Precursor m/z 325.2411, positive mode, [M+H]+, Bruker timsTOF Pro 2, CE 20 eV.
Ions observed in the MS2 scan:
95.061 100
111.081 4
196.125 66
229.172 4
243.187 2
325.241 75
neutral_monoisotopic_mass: 324.2325
Write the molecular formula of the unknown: C17H29FN4O
Substructure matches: secondary amine; tertiary amine; pyrrolidine; pyrazole
Best-matching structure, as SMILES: CC1CC(NCC2CC(F)CN2Cc2cnn(C)c2)CC(C)O1
